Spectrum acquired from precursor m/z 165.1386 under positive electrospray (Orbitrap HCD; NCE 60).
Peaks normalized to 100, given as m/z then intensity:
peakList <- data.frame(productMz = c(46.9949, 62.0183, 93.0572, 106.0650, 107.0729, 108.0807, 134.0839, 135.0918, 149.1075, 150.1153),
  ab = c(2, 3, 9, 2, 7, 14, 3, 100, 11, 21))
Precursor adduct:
[M+H]+
Anyone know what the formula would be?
C10H16N2
Elucidated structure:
CN(C)c1ccc(N(C)C)cc1
